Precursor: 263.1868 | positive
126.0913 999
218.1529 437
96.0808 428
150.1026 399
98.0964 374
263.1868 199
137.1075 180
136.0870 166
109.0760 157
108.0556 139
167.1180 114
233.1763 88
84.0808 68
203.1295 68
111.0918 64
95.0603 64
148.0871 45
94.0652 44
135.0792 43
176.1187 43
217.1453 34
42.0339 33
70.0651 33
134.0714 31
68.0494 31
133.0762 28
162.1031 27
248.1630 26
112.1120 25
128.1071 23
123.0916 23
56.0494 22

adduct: [M+H]+
candidate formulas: C14H22N4O (+0.6 ppm), C14H30S2 (+2.4 ppm), C11H23FN4O2 (-3.7 ppm)
formula: C14H22N4O
precursor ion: C14H23N4O+
smiles: CC1CN(C2COC2)CC(C)N1c1ccc(N)nc1
instrument: Orbitrap ID-X
collision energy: NCE 45
